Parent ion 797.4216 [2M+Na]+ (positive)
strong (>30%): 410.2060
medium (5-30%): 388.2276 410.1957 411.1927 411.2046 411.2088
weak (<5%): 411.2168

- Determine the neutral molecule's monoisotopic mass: 387.2158
- What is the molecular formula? C21H29N3O4
- Which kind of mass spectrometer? Bruker timsTOF Pro 2
- Energy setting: 20 eV
- CCS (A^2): 276.2
